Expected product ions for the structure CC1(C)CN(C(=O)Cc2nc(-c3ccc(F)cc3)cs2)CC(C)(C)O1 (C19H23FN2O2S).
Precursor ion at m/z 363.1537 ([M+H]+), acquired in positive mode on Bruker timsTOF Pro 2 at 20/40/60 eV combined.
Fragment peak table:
109.1022;6.3 <C8H13+>
126.1288;39.0 <C8H16N+>
152.0099;53.5
165.0179;2.0
170.1187;2.1 <C9H16NO2+>
192.0285;43.6 <C10H7FNS+>
220.0236;33.3 <C11H7FNOS+>
291.0967;2.8 <C15H16FN2OS+>
345.1443;78.5 <C19H22FN2OS+>
363.1553;100.0 <C19H24FN2O2S+>
